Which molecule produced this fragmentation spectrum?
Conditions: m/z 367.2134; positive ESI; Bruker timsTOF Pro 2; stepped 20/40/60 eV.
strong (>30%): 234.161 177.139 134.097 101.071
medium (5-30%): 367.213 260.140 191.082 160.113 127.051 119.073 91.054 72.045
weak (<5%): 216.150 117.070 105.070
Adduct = [M+H]+
Formula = C21H26N4O2
Groups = amide, tertiary amine, urea, benzene ring, piperazine
Smiles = CN1CCN(C(=O)CNC(=O)NCc2ccccc2)C(c2ccccc2)C1
Name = 1-benzyl-3-[2-(4-methyl-2-phenylpiperazin-1-yl)-2-oxoethyl]urea
